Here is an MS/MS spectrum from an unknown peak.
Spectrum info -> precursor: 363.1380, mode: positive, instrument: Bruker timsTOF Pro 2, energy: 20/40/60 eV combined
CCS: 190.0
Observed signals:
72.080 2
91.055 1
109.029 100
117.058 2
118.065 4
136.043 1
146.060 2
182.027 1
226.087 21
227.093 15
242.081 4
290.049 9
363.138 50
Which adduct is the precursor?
[M+H]+
Which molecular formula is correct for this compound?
C18H22N2O4S
Top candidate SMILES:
CCN(CC)S(=O)(=O)c1ccc2c(c1)CCN2C(=O)c1ccc(C)o1
